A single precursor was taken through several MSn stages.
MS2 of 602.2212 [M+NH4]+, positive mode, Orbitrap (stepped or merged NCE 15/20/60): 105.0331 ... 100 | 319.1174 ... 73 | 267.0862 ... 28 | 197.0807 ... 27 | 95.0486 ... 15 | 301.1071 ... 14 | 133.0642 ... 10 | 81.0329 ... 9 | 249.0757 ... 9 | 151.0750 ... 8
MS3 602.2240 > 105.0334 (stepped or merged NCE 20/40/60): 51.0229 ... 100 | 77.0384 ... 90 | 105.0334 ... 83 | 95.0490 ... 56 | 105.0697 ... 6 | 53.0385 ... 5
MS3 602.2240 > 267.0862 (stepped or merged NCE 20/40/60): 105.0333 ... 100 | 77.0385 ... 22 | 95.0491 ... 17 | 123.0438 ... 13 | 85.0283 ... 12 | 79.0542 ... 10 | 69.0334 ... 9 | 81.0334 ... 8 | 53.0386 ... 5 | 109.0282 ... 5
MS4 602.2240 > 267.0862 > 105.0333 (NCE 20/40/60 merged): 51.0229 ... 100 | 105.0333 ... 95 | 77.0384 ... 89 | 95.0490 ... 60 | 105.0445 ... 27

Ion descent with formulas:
C30H36NO12+ -(C23H31NO11)-> C7H5O+
C30H36NO12+ -(C17H21NO6)-> C13H15O6+ -(C6H10O5)-> C7H5O+
Molecular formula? C30H32O12
Chemotaxonomic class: Prenol lipids
Best-matching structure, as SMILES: CC12CC(O)C3CC1(OC1OC(COC(=O)c4ccccc4)C(O)C(O)C1O)C3(COC(=O)c1ccccc1)C(=O)O2
Name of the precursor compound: Benzoylalbiflorin
Source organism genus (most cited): Paeonia
